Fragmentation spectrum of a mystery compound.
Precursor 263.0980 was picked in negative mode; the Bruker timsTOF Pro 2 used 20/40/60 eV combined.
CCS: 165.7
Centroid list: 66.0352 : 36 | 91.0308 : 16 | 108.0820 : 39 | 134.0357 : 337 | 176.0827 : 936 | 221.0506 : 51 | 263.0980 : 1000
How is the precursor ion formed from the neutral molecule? [M-H]-. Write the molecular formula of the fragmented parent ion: C12H15N4OS-. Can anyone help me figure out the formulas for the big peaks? 221.0506 C9H9N4OS-; 108.0820 C7H10N-; 66.0352 C4H4N-. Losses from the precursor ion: C3H6 (propene) to 221.0506. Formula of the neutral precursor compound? C12H16N4OS. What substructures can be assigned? amide. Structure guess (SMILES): CCc1nnc(NC(=O)c2cccn2C(C)C)s1.
